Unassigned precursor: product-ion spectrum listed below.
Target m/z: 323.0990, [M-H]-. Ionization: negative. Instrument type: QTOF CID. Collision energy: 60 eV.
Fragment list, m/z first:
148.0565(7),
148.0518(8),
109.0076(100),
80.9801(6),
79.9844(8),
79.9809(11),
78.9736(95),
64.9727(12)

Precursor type [M-H]-; M(neutral) = 323.0990 + 1.0073 = 324.1063 Da.
Accurate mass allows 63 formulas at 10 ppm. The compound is C14H17FN4O2S (+2.0 ppm, 8 rings plus double bonds).
Subformula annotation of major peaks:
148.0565 C9H7FN-, loss of C5H9N3O2S
109.0076 CH5N2O2S-, loss of C13H11FN2
79.9809 H2NO2S-, loss of C14H14FN3
78.9736 HNO2S-, loss of C14H15FN3
Parts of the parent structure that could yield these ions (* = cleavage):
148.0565 *Cc1c[nH]c2cc(F)ccc12
109.0076 *NS(=O)(=O)N(*)C
79.9809 *NS(*)(=O)=O
78.9736 *NS(*)(=O)=O
Taken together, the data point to (2-cyanoethyl)({[2-(6-fluoro-1H-indol-3-yl)ethyl]sulfamoyl})methylamine (C14H17FN4O2S; CN(CCC#N)S(=O)(=O)NCCc1c[nH]c2cc(F)ccc12).
